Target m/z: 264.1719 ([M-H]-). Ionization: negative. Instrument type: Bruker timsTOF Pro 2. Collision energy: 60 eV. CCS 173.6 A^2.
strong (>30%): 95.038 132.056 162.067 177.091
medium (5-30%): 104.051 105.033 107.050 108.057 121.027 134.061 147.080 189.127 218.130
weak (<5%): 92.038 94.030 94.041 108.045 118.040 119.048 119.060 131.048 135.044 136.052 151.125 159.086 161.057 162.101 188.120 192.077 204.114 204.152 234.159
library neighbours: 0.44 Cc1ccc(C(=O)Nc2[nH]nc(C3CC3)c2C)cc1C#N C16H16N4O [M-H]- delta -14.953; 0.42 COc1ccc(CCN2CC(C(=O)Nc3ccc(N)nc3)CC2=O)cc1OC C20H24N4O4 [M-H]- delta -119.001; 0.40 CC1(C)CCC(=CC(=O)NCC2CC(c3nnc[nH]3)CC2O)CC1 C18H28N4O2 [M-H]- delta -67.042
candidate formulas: C14H23N3O2 (+0.6 ppm), C7H23N9S (-2.0 ppm), C13H28ClNO2 (-6.3 ppm), C12H22F3N3 (+9.8 ppm); 8 CHNOPSFCl formulas within 10 ppm
formula: C14H23N3O2
precursor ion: C14H22N3O2-
fragments: 218.130 C12H16N3O-; 204.114 C11H14N3O-; 162.067 C8H8N3O-; 136.052 C6H6N3O-; 132.056 C7H6N3-; 118.040 C6H4N3-; 108.057 C5H6N3-; 95.038 C5H5NO-
smiles: Cn1nc(CC(C)(C)C)cc1NC(=O)C1(C)COC1
